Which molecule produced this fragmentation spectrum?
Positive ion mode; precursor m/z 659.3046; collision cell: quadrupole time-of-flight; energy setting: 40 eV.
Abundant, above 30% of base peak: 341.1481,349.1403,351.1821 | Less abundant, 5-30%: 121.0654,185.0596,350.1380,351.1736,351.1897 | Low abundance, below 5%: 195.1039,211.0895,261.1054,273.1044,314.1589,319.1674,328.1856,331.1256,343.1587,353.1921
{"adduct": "[2M+Na]+", "formula": "C17H22N2O4", "rdbe": "8", "smiles": "C=CC(O)C(=O)N1CCCN(Cc2ccc(OC)cc2)C(=O)C1"}
